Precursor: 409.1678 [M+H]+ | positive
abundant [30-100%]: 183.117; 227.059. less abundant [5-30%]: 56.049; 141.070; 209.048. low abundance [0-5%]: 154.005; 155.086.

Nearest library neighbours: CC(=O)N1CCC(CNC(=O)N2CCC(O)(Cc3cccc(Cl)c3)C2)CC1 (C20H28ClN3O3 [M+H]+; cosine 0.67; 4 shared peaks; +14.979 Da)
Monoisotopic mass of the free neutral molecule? 408.1605
Which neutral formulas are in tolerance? C24H25ClN2O2 (+0.2 ppm), C15H26F5N2O3P (+1.0 ppm), C10H30ClN8O3PS (+4.3 ppm); 77 CHNOPSFCl formulas within 5 ppm
What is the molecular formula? C24H25ClN2O2
Key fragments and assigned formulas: 227.059 C10H12ClN2O2+; 209.048 C10H10ClN2O+; 183.117 C14H15+; 154.005 C7H5ClNO+; 141.070 C11H9+; 56.049 C3H6N+
Proposed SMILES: CC(C)(Cc1ccc2ccccc2c1)NCC(O)COc1cccc(Cl)c1C#N
MS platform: Orbitrap ID-X
Collision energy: 30% (normalized)
